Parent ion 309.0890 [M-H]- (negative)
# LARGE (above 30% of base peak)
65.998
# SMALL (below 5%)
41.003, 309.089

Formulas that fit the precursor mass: C8H16FN6O4P (+2.6 ppm), C17H14N2O4 (+3.0 ppm), C9H15F5N2O4 (+3.5 ppm), C15H16F2N2OS (+3.7 ppm), C14H18ClF3O2 (+4.9 ppm); 26 CHNOPSFCl formulas within 5 ppm
Anyone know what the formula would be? C17H14N2O4
Formula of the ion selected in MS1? C17H13N2O4-
Main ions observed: 65.998 C3NO-
Contained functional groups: amide; methoxy; benzene ring
Q: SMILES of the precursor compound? COc1cc(C(=O)Nc2ccc(Oc3ccccc3)cc2)on1
Instrument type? Orbitrap ID-X
Energy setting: 30% (normalized)
